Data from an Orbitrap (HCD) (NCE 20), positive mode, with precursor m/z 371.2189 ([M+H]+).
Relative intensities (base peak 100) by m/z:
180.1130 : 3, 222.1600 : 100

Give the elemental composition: C19H26N6O2. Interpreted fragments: 222.1600 C12H20N3O+. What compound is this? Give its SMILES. Cc1cn2nc(OCC3CCN(Cc4nc(C(C)C)no4)CC3)ccc2n1.
